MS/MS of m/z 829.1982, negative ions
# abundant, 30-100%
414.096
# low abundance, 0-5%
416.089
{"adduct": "[2M-H]-", "formula": "C20H21N3O3S2", "instrument": "Bruker timsTOF Pro 2", "collision_energy": "20 eV", "ccs": "269.7"}
